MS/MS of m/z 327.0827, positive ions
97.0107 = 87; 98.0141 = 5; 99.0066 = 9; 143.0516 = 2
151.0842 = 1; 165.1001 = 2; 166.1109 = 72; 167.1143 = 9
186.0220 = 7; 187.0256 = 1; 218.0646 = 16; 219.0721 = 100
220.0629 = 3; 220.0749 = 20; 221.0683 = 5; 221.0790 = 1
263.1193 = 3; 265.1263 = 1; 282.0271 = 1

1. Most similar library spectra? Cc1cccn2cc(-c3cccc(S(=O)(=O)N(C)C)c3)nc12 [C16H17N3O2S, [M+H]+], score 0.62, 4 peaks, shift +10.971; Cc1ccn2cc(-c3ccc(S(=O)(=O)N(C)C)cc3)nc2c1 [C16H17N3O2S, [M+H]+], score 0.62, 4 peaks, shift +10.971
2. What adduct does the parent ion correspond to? [M+H]+
3. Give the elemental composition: C14H18N2O3S2
4. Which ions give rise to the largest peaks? 219.0721 C12H13NOS+; 218.0646 C12H12NOS+; 97.0107 C5H5S+
5. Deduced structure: COc1cc(NCc2ccsc2)ccc1S(=O)(=O)N(C)C
6. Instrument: Bruker timsTOF Pro 2
7. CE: 20 eV
8. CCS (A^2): 168.8
